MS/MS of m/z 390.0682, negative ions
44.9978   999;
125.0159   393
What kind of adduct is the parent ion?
[M+HCOO]-
Molecular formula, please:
C17H16ClN3OS
Give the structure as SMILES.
Cn1nc(-c2cccs2)cc1CNC(=O)Cc1ccccc1Cl
Instrument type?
Orbitrap ID-X
Energy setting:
NCE 60%
